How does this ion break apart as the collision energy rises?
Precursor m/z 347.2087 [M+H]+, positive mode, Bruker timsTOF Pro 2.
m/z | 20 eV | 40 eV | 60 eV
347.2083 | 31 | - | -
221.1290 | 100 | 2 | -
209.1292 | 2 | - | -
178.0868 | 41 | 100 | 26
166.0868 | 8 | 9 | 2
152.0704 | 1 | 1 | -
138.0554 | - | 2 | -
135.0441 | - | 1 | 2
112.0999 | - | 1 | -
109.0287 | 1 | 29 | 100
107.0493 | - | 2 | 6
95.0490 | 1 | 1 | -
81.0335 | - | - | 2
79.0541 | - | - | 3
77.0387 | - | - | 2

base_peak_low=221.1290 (C12H17N2O2+); base_peak_high=109.0287 (C6H5O2+)
Q: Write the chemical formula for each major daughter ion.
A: 221.1290 C12H17N2O2+, 178.0868 C10H12NO2+, 109.0287 C6H5O2+
Q: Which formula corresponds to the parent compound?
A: C18H26N4O3
Q: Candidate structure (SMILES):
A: Cc1ccoc1C(=O)N1CCCN(Cc2noc(C(C)(C)C)n2)CC1
